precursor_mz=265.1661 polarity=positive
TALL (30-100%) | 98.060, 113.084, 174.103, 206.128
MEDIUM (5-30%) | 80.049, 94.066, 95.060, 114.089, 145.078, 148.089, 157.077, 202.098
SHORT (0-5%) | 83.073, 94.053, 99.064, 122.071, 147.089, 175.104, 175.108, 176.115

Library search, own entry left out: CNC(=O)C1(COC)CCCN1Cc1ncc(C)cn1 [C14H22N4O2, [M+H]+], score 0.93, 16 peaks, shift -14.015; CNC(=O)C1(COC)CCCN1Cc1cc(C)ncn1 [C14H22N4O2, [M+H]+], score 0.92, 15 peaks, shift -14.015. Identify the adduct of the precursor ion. [M+H]+. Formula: C13H20N4O2. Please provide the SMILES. CNC(=O)C1(COC)CCCN1Cc1ncccn1. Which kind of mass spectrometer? Bruker timsTOF Pro 2. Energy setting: 40 eV. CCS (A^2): 157.9.
